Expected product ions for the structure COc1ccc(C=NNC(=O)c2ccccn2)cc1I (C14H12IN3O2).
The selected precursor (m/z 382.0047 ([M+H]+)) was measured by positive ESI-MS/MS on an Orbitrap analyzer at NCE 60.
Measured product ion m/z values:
78.0334 | 12 (C5H4N+); 78.0460 | 24 (C6H6+); 94.0409 | 6; 96.0440 | 100; 105.0443 | 7 (C6H5N2+); 124.0388 | 10; 169.0161 | 31; 195.0316 | 34
